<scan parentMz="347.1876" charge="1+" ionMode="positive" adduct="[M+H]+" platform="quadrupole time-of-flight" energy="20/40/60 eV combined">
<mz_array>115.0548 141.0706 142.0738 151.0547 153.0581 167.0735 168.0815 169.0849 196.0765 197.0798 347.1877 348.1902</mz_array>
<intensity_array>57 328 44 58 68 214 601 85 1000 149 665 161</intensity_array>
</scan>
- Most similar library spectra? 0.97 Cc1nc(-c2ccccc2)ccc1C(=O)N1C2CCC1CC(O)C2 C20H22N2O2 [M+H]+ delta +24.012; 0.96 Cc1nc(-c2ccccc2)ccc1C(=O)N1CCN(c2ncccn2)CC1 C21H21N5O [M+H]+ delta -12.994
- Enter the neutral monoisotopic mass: 346.1794
- Formula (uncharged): C21H22N4O
- Annotated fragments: 196.0765 C13H10NO+; 168.0815 C12H10N+; 167.0735 C12H9N+
- Translate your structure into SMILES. c1(C(=O)N2CCCC(n3cccn3)C2)ccc(-c2ccccc2)nc1C
